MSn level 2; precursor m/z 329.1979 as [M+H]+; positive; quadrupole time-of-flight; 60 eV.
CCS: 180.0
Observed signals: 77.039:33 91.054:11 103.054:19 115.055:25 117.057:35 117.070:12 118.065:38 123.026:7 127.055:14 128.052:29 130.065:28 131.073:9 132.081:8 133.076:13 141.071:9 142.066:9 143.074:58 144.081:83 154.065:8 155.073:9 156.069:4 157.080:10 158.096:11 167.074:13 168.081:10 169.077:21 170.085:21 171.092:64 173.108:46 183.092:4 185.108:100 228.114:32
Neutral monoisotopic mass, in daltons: 328.1899. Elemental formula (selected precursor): C18H25N4O2+. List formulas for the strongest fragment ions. 228.114 C13H14N3O+, 185.108 C12H13N2+, 173.108 C11H13N2+, 171.092 C11H11N2+, 77.039 C6H5+. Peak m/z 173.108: C11H13N2+. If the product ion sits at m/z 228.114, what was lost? C5H11NO. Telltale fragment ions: 77.039 = phenyl. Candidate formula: C18H24N4O2. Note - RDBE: 9. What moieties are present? urea, benzene ring, pyrazole. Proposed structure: Cc1nn(-c2ccccc2)c(C)c1CNC(=O)NCC1CCOC1.
